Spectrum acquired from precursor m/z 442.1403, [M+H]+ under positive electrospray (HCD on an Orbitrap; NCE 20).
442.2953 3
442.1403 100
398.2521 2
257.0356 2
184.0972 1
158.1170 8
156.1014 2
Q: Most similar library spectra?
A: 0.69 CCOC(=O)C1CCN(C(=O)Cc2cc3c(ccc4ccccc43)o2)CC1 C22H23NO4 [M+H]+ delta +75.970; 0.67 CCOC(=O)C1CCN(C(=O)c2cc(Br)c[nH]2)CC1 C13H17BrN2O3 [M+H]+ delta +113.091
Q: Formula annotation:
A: C20H22F3N3O3S
Q: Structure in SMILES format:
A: CCOC(=O)C1CCN(C(=O)Cc2csc(Nc3cccc(C(F)(F)F)c3)n2)CC1
